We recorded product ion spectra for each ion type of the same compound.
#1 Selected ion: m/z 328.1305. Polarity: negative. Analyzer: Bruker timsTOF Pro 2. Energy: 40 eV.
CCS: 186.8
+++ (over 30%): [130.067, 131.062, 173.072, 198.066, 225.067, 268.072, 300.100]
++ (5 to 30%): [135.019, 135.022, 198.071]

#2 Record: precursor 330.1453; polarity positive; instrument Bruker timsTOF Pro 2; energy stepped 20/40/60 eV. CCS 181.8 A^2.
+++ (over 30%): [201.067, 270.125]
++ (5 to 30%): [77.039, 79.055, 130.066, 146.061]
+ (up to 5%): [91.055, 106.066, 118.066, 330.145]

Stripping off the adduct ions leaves 329.1378 from 328.1305 as [M-H]-; 329.1380 from 330.1453 as [M+H]+.
Determine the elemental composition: C17H19N3O4. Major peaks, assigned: from the [M-H]- precursor, 300.100 C15H14N3O4-, 268.072 C14H10N3O3-, 225.067 C13H9N2O2-, 173.072 C10H9N2O-, 131.062 C8H7N2-. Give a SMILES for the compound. COC(=O)C1(NC(=O)c2cc(=O)n(-c3ccc(C)cc3)[nH]2)CCC1.
